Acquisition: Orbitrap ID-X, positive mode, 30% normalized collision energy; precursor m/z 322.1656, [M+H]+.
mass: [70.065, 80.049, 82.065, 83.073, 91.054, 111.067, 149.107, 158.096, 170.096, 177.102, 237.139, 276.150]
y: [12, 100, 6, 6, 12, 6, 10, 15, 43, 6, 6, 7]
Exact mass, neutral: 321.1590. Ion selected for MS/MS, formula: C18H20N5O+. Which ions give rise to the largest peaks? 149.107 C9H13N2+; 83.073 C5H9N+; 82.065 C5H8N+; 80.049 C5H6N+; 70.065 C4H8N+. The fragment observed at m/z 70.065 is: C4H8N+. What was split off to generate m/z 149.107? C9H7N3O. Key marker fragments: 70.065 = pyrrolinium (proline/pyrrolidine immonium). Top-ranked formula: C18H19N5O. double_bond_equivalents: 12. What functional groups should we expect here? amide, benzene ring, pyrrolidine. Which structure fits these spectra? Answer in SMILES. O=C(Cn1cccc1)N1CCC(n2cc(-c3ccccc3)nn2)C1.
